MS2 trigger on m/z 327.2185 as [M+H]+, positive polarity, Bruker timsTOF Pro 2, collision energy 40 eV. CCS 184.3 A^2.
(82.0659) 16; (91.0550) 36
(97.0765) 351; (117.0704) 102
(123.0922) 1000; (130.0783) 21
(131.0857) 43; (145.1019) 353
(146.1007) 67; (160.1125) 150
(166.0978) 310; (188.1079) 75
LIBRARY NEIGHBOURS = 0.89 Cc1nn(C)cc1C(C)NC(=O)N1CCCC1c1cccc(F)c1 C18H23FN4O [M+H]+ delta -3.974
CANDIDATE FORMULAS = C19H26N4O (+1.7 ppm), C9H27FN10S (-3.9 ppm), C16H32F2O2S (+6.5 ppm), C16H30N4OS (-8.6 ppm); 21 CHNOPSFCl formulas within 10 ppm
FORMULA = C19H26N4O
FRAGMENTS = 145.1019 C11H13+; 123.0922 C7H11N2+; 97.0765 C5H9N2+
GROUPS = urea, benzene ring, pyrrolidine, pyrazole
SMILES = Cc1c(C(C)NC(=O)N2CCC(c3ccccc3)C2C)cnn1C
NAME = N-[1-(1,5-dimethyl-1H-pyrazol-4-yl)ethyl]-2-methyl-3-phenylpyrrolidine-1-carboxamide
